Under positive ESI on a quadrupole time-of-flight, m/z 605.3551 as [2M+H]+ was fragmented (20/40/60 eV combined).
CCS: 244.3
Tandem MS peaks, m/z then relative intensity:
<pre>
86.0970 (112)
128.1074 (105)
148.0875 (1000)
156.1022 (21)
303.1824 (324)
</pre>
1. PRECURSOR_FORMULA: C32H45N8O4+
2. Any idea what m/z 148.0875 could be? C8H10N3+
3. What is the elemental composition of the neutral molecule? C16H22N4O2
4. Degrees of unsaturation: 8
5. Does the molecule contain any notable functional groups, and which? amide, benzene ring, pyrazole
6. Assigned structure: CC(=O)NC(CC(C)C)C(=O)Nc1cc(C)c2cn[nH]c2c1
7. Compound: (2S)-2-acetamido-4-methyl-N-(4-methyl-1H-indazol-6-yl)pentanamide
